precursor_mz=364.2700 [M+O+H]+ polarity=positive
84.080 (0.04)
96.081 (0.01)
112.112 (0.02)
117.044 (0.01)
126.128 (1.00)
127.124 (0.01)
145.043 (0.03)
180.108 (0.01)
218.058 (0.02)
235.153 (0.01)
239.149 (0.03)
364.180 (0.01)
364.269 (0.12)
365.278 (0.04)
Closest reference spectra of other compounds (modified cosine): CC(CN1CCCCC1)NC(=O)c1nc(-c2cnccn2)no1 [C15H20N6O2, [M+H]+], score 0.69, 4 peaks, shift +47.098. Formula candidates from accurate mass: C19H33N5O (-2.0 ppm), C19H38FNOS (+5.7 ppm), C17H38N3O2P (-6.8 ppm), C18H38ClN3O (-7.3 ppm), C14H33N7O3 (+9.6 ppm); 9 CHNOPSFCl formulas within 10 ppm. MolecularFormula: C19H33N5O. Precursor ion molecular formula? C19H34N5O2+. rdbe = 6. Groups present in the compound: tertiary amine; piperidine; pyrimidine. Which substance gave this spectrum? 1-(4-ethoxypyrimidin-2-yl)-4-[2-(4-methylpiperidin-1-yl)ethyl]-1,4-diazepane. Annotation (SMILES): CCOc1ccnc(N2CCCN(CCN3CCC(C)CC3)CC2)n1. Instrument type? Bruker timsTOF Pro 2. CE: stepped 20/40/60 eV. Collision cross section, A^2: 195.1.
